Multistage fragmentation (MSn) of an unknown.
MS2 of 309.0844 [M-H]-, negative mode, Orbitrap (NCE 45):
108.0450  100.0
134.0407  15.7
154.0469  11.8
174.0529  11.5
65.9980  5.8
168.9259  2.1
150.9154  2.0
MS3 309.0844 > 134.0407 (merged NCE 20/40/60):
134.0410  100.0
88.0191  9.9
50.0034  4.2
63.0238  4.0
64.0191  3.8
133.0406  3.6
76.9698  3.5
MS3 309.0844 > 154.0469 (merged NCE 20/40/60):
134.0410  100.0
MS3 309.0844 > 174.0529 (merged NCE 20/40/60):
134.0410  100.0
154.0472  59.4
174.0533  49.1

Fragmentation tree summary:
C15H12F3N2O2- -(C7H7F2NO2)-> C8H5FN-
C15H12F3N2O2- -(C7H6FNO2)-> C8H6F2N-
C15H12F3N2O2- -(C7H5NO2)-> C8H7F3N-
1. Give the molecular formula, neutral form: C15H13F3N2O2
2. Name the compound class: Benzene and substituted derivatives / Trifluoromethylbenzenes
3. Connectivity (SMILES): Cc1cc(NC(=O)C(C#N)=C(O)C2CC2)ccc1C(F)(F)F
4. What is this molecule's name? Laflunimus
